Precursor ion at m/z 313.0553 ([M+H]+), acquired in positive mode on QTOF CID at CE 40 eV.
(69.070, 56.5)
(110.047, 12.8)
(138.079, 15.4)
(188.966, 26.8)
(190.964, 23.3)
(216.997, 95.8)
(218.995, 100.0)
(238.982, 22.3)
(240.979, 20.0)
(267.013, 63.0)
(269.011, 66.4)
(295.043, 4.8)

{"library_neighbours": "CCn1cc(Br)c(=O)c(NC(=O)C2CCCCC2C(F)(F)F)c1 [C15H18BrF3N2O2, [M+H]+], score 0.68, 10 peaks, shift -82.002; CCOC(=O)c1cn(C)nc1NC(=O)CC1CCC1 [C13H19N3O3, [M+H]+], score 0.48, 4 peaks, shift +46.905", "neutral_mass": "312.0473", "formula": "C13H17BrN2O2", "fragments": "267.013 C11H12BrN2O+; 216.997 C7H10BrN2O+; 69.070 C5H9+", "smiles": "O=c1c(Br)cn(CC)cc1NC(=O)C1(C)CCC1"}
